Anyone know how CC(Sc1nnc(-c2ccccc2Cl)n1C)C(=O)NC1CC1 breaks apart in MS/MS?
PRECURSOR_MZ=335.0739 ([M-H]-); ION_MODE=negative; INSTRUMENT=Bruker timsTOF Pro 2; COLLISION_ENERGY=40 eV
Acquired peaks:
high (>30%) at m/z 224.0050.
mid (5-30%) at m/z 98.0045 119.0528 180.9733.
CCS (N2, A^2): 179.6
